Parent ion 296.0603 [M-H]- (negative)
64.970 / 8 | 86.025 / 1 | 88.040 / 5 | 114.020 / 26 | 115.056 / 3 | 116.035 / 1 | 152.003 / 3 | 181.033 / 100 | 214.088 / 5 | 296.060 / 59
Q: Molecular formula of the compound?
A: C13H15NO5S
Q: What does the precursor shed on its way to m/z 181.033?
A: C4H5NO3
Q: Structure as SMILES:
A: O=C(O)C1(O)CN(S(=O)(=O)C2Cc3ccccc3C2)C1
Q: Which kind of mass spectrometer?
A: Bruker timsTOF Pro 2
Q: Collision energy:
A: 20 eV
Q: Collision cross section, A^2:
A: 164.5
